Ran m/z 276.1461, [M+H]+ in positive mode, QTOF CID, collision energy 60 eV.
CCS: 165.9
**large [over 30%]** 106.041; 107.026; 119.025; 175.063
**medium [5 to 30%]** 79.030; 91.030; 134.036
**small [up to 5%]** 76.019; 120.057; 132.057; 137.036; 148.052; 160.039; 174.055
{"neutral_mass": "275.1382", "candidate_formulas": "C13H17N5O2 (+2.2 ppm), C13H25NOS2 (+3.9 ppm), C7H19F2N5O4 (-6.1 ppm), C12H21NO6 (+7.0 ppm); 11 CHNOPSFCl formulas within 10 ppm", "formula": "C13H17N5O2", "fragments": "175.063 C8H7N4O+; 132.057 C7H6N3+; 79.030 C4H3N2+", "smiles": "C(=O)(Nc1ccc2nc(C)nn2c1)N1CCCC(O)C1"}
